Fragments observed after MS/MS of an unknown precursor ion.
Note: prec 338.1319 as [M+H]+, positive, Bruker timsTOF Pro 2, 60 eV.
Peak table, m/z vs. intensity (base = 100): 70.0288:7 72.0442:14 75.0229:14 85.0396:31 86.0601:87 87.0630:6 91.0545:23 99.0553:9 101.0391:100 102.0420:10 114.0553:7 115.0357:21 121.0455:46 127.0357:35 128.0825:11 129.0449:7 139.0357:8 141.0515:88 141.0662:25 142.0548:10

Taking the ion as [M+H]+, the neutral mass is 338.1319 - 1.0073 = 337.1246 Da.
formula_candidates=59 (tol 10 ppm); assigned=C16H17F2N3O3; error=+2.4 ppm; rdbe=9
Interpretation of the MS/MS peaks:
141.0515 C8H7F2+, loss of C8H11N3O3
127.0357 C7H5F2+, loss of C9H13N3O3
101.0391 C8H5+, loss of C8H13F2N3O3
86.0601 C4H8NO+, loss of C12H10F2N2O2
85.0396 C3H5N2O+, loss of C13H13F2NO2
The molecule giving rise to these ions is N1(C(=O)CCc2cccc(F)c2F)CCOC(c2nnc(C)o2)C1 (C16H17F2N3O3).
